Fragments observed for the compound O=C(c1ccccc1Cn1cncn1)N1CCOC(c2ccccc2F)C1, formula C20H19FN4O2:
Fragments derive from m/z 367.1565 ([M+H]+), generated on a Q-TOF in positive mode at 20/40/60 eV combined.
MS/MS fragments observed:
91.055 244 C7H7+
119.050 225 C8H7O+
132.045 229 C8H6NO+
159.056 296
160.076 216 C10H10NO+
186.066 999 C10H8N3O+
298.124 869 C18H17FNO2+
367.157 207 C20H20FN4O2+
Ion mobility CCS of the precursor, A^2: 186.1
